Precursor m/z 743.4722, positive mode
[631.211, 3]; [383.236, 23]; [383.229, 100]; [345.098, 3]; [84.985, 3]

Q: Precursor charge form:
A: [2M+Na]+
Q: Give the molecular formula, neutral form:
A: C21H32N2O3
Q: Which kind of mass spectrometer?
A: Bruker timsTOF Pro 2
Q: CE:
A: 20 eV
Q: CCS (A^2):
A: 257.5
